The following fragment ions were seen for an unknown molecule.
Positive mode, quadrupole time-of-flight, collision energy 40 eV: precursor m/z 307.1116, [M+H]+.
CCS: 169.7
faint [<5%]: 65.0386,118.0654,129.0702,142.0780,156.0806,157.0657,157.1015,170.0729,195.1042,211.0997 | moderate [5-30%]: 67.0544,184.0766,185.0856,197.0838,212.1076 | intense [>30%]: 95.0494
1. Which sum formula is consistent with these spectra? C15H18N2O3S
2. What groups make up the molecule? amide; sulfonamide; benzene ring
3. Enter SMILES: CNS(=O)(=O)c1ccc2c(c1)N(C(=O)C1=CCCC1)CC2
4. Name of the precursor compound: 1-(cyclopent-1-ene-1-carbonyl)-N-methyl-2,3-dihydro-1H-indole-6-sulfonamide
